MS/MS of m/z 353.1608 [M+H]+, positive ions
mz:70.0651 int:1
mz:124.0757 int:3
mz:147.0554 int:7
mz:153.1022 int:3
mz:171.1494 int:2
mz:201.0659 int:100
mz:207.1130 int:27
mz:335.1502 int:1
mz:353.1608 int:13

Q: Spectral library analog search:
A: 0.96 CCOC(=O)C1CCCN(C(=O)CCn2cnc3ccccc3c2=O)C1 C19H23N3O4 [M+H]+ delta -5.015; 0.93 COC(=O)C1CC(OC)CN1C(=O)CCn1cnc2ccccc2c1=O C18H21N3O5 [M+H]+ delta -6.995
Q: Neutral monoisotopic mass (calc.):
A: 352.1535
Q: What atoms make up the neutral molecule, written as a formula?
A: C19H20N4O3
Q: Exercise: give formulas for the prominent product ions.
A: 207.1130 C11H15N2O2+, 201.0659 C11H9N2O2+, 153.1022 C8H13N2O+, 147.0554 C8H7N2O+, 124.0757 C7H10NO+
Q: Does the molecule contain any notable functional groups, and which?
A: amide, benzene ring, pyrrolidine, pyrimidine
Q: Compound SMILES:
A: Cc1cc(C2CCCN2C(=O)CCn2cnc3ccccc3c2=O)no1
Q: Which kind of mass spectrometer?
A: Orbitrap ID-X
Q: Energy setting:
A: NCE 20
